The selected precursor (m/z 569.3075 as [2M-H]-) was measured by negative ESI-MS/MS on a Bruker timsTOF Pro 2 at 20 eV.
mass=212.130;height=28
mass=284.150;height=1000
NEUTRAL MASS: 285.1576
FORMULA: C14H23NO5
PRECURSOR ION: C28H45N2O10-
SMILES: CCOC1CC1C(=O)N(CCC(=O)O)C1CCOCC1
